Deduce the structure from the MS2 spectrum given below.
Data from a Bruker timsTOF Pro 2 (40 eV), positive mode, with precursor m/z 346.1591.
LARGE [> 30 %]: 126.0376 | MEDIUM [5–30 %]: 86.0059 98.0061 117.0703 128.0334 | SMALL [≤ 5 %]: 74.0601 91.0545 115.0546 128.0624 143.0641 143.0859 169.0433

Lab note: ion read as [M+H]+, so M = 346.1591 - 1.0073 = 345.1518 Da.
Taking C18H23N3O2S from the 59 candidates at 10 ppm (+2.1 ppm error, RDBE 9).
The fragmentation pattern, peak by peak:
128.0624 C10H8+, loss of C8H16N3O2S
126.0376 C6H8NS+, loss of C12H16N2O2
117.0703 C9H9+, loss of C9H15N3O2S
98.0061 C4H4NS+, loss of C14H20N2O2
86.0059 C3H4NS+, loss of C15H20N2O2
Cleaved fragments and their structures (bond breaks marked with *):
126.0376 *C(CC)c1nccs1
98.0061 *C(*)c1nccs1
86.0059 *c1nccs1
Assigned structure CCC(NC(=O)NC1CCOC(c2ccccc2)C1)c1nccs1; molecular formula C18H23N3O2S.
